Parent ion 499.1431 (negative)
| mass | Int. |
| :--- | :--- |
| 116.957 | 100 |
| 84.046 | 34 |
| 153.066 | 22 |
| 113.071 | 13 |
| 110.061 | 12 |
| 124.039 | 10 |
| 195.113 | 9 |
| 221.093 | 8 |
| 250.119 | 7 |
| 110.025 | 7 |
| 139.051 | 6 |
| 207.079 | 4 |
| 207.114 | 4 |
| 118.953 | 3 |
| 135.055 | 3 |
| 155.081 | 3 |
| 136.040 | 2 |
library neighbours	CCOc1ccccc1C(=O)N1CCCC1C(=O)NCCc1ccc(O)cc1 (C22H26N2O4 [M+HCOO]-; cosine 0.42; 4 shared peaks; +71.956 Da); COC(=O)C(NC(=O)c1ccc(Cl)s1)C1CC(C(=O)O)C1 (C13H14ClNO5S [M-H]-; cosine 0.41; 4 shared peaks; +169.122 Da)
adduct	[M+HCOO]-
formula	C20H27ClN4O4S
fragments	221.093 C11H13N2O3-, 195.113 C10H15N2O2-, 153.066 C7H9N2O2-, 124.039 C6H6NO2-, 116.957 C4H2ClS-, 113.071 C5H9N2O-, 110.061 C6H8NO-, 84.046 C4H6NO-
smiles	O=C(CCN1CCCC1=O)NCCNC(=O)C1CCCN(C(=O)c2cc(Cl)cs2)C1
instrument	Bruker timsTOF Pro 2
collision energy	60 eV
ccs	213.3
